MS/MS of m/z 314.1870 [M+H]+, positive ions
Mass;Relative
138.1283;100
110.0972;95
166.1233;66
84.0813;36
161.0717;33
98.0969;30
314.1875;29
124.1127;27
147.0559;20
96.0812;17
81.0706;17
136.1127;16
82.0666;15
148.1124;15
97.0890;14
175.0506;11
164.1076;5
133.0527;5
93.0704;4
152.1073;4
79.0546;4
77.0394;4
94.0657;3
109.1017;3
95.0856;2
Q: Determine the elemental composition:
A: C18H23N3O2
Q: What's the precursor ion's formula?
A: C18H24N3O2+
Q: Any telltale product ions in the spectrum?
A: 84.0813 = tetrahydropyridinium (piperidine type)
Q: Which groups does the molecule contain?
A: methoxy, tertiary amine, benzene ring, piperidine, pyrrolidine
Q: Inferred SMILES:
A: n1oc(C2CCC3CC(C)CN3C2)nc1-c1ccc(OC)cc1
Q: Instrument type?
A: Bruker timsTOF Pro 2
Q: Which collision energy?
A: 40 eV
Q: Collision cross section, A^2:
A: 184.1
